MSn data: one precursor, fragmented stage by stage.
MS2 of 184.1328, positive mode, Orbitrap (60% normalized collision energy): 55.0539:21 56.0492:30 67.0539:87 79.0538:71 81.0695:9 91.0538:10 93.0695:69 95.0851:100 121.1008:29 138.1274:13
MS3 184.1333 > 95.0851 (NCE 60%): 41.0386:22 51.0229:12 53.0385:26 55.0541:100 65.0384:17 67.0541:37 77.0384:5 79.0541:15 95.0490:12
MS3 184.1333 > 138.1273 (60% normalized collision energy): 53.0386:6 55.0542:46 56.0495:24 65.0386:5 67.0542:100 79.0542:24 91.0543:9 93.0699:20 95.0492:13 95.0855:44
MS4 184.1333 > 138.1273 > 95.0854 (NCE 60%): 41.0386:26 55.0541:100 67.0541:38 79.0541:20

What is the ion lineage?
C10H18NO2+ -(C3H7NO2)-> C7H11+
C10H18NO2+ -(CH2O2)-> C9H16N+ -(C2H5N)-> C7H11+
Precursor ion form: [M+H]+
Write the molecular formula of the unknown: C10H17NO2
2D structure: O=C(O)C1CCC2CCCCC2N1
